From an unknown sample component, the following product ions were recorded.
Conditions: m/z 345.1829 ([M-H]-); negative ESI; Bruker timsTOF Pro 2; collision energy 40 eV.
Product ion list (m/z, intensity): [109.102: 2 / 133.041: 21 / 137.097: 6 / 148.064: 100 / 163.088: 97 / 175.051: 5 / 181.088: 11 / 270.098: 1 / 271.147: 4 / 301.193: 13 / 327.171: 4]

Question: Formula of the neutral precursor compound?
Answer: C19H26N2O4
Question: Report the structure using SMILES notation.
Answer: CC(=O)N(C)c1ccc(NC(=O)CC2(C(=O)O)CCCCCC2)cc1
Question: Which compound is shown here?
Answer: 1-({[4-(N-methylacetamido)phenyl]carbamoyl}methyl)cycloheptane-1-carboxylic acid
